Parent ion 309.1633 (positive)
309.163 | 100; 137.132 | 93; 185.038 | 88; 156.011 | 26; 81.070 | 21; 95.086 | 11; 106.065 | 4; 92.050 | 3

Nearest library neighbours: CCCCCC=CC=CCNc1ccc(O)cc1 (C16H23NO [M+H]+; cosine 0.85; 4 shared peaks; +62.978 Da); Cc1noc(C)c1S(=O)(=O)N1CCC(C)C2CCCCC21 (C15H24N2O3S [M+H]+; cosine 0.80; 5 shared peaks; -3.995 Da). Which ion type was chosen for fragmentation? [M+H]+. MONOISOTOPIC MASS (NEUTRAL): 308.1558. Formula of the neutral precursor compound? C16H24N2O2S. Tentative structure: C1C(C)(C)CC2CC1(C)CN2S(=O)(=O)c1cccc(N)c1. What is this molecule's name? 3-[(1,3,3-trimethyl-6-azabicyclo[3.2.1]oct-6-yl)sulfonyl]phenylamine. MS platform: Orbitrap ID-X. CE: NCE 20.
